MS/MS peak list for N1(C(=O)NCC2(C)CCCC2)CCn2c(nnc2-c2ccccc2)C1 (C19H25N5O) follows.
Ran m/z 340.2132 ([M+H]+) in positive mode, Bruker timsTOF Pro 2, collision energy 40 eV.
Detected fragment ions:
Dominant:
201.114 / 158.072
Intermediate:
340.214 / 104.050 / 184.088 / 227.094 / 244.120
Minor:
199.099
